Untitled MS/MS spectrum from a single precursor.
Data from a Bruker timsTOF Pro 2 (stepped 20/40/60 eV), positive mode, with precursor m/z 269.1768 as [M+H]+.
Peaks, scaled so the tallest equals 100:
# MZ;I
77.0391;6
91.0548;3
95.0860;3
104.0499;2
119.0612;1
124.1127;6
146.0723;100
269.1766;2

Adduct [M+H]+ -> M = 269.1768 - 1.0073 = 268.1695 Da
Only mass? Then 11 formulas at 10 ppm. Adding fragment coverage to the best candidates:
C13H21FN4O -1.6 ppm, 18%
C16H20N4 +2.7 ppm, 100%
C15H25ClN2 -4.1 ppm, 15%
C13H24N4S -9.9 ppm, 18%
Consensus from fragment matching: C16H20N4 (+2.7 ppm error, RDBE 9).
Fragment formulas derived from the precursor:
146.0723 C8H8N3+, loss of C8H13N
124.1127 C8H14N+, loss of C8H7N3
91.0548 C7H7+, loss of C9H14N4
77.0391 C6H5+, loss of C10H16N4; phenyl
Solution: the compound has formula C16H20N4 and SMILES c1ccc(-n2cnnc2CNCC2CC3CC3C2)cc1.
